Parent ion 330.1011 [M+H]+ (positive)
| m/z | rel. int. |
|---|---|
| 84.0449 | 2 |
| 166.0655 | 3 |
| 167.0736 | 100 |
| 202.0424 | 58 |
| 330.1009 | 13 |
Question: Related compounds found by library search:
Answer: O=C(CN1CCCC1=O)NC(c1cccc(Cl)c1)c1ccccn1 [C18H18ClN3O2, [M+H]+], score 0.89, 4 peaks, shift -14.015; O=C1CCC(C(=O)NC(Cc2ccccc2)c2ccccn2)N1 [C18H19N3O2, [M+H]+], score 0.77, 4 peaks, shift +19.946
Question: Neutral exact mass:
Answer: 329.0931
Question: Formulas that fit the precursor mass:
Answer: C17H16ClN3O2 (+2.2 ppm), C16H16N3O3P (+2.7 ppm), C10H18F3N5S2 (-5.3 ppm), C12H22ClFNO4P (-6.3 ppm), C12H13F6N3O (-7.5 ppm); 61 CHNOPSFCl formulas within 10 ppm
Question: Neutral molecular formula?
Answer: C17H16ClN3O2
Question: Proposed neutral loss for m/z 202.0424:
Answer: C5H8N2O2
Question: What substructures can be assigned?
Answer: amide, lactam, benzene ring, pyridine, aryl chloride
Question: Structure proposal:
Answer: O=C1CCC(C(=O)NC(c2cccc(Cl)c2)c2ccccn2)N1
Question: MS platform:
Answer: Bruker timsTOF Pro 2
Question: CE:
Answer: 20/40/60 eV combined
Question: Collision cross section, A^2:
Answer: 180.2
